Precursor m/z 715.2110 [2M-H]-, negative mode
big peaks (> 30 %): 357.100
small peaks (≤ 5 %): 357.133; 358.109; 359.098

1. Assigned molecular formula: C19H19ClN2O3
2. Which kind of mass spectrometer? Bruker timsTOF Pro 2
3. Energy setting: 40 eV
4. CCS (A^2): 242.1
